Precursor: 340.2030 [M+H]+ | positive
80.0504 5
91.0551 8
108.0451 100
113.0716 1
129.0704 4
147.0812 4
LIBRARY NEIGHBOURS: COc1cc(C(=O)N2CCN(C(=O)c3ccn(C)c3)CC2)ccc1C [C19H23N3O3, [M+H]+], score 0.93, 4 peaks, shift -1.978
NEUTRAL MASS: 339.1947
CANDIDATE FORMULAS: C18H30NO3P (-1.8 ppm), C19H30ClNO2 (-2.3 ppm), C20H25N3O2 (+3.1 ppm), C14H27F2N3O4 (-3.7 ppm), C10H29N9S2 (-8.9 ppm); 27 CHNOPSFCl formulas within 10 ppm
FORMULA: C20H25N3O2
FRAGMENTS: 108.0451 C6H6NO+, 91.0551 C7H7+, 80.0504 C5H6N+
RDBE: 10
SMILES: Cn1cccc1C(=O)N1CCN(C(=O)CCCc2ccccc2)CC1
NAME: 1-[4-(1-methyl-1H-pyrrole-2-carbonyl)piperazin-1-yl]-4-phenylbutan-1-one
INSTRUMENT: Bruker timsTOF Pro 2
COLLISION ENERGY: 40 eV
CCS: 185.0
